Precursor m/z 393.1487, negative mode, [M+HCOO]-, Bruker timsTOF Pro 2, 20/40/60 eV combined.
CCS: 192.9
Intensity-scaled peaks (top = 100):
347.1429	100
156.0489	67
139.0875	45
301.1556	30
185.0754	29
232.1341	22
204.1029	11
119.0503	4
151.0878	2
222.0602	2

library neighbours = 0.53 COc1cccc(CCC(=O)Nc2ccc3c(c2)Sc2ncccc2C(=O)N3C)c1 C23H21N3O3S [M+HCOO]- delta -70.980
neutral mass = 348.1508
formula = C18H24N2O3S
precursor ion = C19H25N2O5S-
fragments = 347.1429 C18H23N2O3S-; 301.1556 C17H21N2O3-; 185.0754 C8H13N2OS-; 156.0489 C7H10NOS-; 139.0875 C7H11N2O-
smiles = COc1ccc(CCC(=O)N2CSCC2C(=O)NCC2CC2)cc1
